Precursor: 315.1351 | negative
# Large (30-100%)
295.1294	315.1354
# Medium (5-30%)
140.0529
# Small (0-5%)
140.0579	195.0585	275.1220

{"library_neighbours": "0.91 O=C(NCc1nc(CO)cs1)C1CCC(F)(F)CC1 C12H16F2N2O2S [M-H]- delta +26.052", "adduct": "[M-H]-", "formula": "C15H22F2N2OS", "fragments": "295.1294 C15H20FN2OS-, 195.0585 C9H11N2OS-, 140.0529 C7H10NS-", "smiles": "N(Cc1nc(C(C)(C)C)cs1)C(=O)C1CCC(F)(F)CC1", "instrument": "Bruker timsTOF Pro 2", "collision_energy": "20 eV", "ccs": "181.1"}
